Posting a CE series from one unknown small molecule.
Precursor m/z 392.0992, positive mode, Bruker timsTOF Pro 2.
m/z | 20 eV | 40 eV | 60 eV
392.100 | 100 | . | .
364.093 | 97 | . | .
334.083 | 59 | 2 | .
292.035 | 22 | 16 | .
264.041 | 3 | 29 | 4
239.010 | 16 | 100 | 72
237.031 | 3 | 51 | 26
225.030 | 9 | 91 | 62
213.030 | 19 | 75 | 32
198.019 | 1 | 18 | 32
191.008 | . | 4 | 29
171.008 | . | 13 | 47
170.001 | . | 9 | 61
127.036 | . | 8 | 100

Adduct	[M+H]+
Fragments	239.010 C10H5F2N2OS+, 213.030 C9H7F2N2S+, 198.019 C9H6F2NS+
Formula	C17H15F2N5O2S
Smiles	CC1(Cn2cc(C(=O)Nc3nc(-c4cc(F)ccc4F)cs3)nn2)COC1
